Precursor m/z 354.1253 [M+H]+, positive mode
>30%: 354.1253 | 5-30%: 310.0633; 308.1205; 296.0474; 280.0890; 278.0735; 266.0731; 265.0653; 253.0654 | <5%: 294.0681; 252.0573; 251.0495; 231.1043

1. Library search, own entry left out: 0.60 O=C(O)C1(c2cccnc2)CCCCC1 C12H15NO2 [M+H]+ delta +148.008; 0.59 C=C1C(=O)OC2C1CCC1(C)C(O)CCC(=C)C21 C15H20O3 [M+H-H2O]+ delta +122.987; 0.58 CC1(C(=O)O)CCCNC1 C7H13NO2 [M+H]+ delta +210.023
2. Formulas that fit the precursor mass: C21H20ClNO2 (-0.7 ppm), C13H24ClN3O4S (+1.2 ppm), C16H20ClF4NO (+3.0 ppm); 42 CHNOPSFCl formulas within 5 ppm
3. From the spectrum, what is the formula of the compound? C21H20ClNO2
4. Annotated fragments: 310.0633 C18H13ClNO2+, 308.1205 C20H19ClN+, 296.0474 C17H11ClNO2+, 294.0681 C18H13ClNO+, 280.0890 C18H15ClN+, 278.0735 C18H13ClN+, 266.0731 C17H13ClN+, 231.1043 C17H13N+
5. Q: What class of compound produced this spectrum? Quinolines and derivatives / Phenylquinolines
6. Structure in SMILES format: CCCC(C(=O)O)c1c(C)nc2ccc(Cl)cc2c1-c1ccccc1
7. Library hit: HIV-1 integrase inhibitor 2
8. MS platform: Orbitrap ID-X
9. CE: NCE 15/20/60 merged
